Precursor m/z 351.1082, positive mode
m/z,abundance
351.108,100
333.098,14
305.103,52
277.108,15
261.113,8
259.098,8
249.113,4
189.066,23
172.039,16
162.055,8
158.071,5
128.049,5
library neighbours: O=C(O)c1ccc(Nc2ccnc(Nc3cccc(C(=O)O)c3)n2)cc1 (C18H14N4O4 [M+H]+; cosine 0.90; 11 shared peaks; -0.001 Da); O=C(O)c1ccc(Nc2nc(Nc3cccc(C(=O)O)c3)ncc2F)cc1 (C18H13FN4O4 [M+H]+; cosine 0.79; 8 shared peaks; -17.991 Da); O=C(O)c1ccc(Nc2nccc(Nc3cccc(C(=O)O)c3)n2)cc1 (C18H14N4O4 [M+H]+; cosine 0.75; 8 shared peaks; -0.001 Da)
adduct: [M+H]+
formula: C18H14N4O4
fragments: 333.098 C18H13N4O3+; 305.103 C17H13N4O2+; 277.108 C16H13N4O+; 261.113 C16H13N4+; 259.098 C16H11N4+
groups: carboxylic acid, aniline nitrogen, benzene ring, pyrimidine
smiles: O=C(O)c1cccc(Nc2ccnc(Nc3cccc(C(=O)O)c3)n2)c1
instrument: Orbitrap ID-X
collision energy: merged NCE 20/45/60
